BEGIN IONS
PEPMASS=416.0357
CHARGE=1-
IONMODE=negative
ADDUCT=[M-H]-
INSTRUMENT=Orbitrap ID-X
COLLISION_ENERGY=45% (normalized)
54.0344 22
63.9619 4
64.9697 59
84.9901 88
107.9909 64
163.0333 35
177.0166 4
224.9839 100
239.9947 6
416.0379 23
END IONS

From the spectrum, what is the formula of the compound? C16H14F3N3O3S2
Structure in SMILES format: n1c(-c2cccs2)cc(CNS(=O)(=O)c2ccc(OC(F)(F)F)cc2)n1C
